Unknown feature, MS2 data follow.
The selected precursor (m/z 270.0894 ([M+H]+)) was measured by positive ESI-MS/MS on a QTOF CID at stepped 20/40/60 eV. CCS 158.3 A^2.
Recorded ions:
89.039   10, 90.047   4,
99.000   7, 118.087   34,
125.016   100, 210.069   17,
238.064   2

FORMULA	C13H16ClNO3
SMILES	c1cc(Cl)ccc1CC(=O)NC(C)(C)C(=O)OC
